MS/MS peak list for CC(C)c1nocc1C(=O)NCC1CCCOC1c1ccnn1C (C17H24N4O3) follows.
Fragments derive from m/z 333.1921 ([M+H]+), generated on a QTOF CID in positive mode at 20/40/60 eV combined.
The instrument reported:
94.066 (int. 39) | 95.062 (int. 137) | 96.009 (int. 75) | 97.067 (int. 56) | 106.066 (int. 27) | 107.068 (int. 32) | 108.082 (int. 25) | 121.077 (int. 65) | 122.086 (int. 45) | 133.078 (int. 50) | 135.092 (int. 68) | 138.056 (int. 89) | 149.108 (int. 40) | 161.108 (int. 38) | 167.119 (int. 999) | 179.119 (int. 579) | 333.193 (int. 700)
